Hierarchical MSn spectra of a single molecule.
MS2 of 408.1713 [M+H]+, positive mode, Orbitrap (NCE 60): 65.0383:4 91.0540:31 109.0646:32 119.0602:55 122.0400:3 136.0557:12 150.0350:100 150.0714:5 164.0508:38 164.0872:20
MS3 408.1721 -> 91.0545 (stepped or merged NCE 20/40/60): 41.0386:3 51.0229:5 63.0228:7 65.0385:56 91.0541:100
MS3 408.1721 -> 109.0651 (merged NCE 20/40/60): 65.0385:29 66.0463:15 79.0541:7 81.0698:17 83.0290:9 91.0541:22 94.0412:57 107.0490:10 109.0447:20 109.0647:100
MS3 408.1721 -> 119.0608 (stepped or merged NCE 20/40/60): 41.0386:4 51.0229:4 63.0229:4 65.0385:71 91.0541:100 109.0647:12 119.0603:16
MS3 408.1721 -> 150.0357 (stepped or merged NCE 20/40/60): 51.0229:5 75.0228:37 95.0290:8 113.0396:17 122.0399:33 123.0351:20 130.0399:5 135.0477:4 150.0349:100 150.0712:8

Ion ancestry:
C23H23FN3O3+ -(C16H16FN3O3)-> C7H7+
C23H23FN3O3+ -(C15H18N2O2)-> C8H5FNO+
1. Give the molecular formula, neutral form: C23H22FN3O3
2. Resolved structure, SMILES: COc1cc(=O)n(-c2ccccc2C)nc1C(=O)N1c2ccc(F)cc2CCC1C
